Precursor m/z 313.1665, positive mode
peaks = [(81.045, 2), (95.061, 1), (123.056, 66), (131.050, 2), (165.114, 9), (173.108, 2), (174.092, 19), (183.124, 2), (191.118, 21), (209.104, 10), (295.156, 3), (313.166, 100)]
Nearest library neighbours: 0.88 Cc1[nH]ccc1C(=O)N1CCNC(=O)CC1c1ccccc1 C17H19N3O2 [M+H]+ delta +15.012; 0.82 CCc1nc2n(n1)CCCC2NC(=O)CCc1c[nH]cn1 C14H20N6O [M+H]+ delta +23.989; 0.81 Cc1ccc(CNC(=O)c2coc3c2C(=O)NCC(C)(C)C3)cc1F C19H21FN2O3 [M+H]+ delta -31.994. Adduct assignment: [M+H]+. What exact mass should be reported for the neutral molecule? 312.1586. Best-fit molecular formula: C17H20N4O2. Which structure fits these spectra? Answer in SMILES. O=C1CC(c2ccccc2)N(C(=O)CCc2c[nH]cn2)CCN1. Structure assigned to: 1-[3-(1H-imidazol-4-yl)propanoyl]-7-phenyl-1,4-diazepan-5-one. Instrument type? Bruker timsTOF Pro 2. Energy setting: 20 eV. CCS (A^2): 172.9.
